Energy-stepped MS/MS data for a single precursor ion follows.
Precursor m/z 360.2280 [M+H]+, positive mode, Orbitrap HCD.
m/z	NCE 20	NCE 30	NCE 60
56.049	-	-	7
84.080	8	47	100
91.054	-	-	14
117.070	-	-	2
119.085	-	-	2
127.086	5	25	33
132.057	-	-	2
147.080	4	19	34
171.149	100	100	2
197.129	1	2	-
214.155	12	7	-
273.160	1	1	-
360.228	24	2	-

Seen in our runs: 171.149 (C9H19N2O+) tops the low-energy scan, 84.080 (C5H10N+) tops the high-energy scan.
What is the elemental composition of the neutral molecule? C20H29N3O3
Q: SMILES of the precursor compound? N1(CC2CCCN2C(=O)NC2CCc3c(OC)cccc32)CCOCC1
